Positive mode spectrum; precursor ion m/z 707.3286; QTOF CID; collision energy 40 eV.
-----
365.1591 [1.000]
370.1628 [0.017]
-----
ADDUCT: [2M+Na]+
FORMULA: C18H22N4O3
FRAGMENTS: 365.1591 C18H22N4NaO3+
RDBE: 10
